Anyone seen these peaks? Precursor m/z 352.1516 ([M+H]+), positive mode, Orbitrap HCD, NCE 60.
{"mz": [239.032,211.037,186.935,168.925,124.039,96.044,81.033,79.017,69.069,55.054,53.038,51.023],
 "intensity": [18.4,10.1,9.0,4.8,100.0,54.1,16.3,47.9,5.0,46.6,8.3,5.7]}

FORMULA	C16H21F4NO3
SMILES	O=C(NC1CCCCCC1)c1ccc(COCC(F)(F)C(F)F)o1
NAME	N-cycloheptyl-5-[(2,2,3,3-tetrafluoropropoxy)methyl]-2-furamide
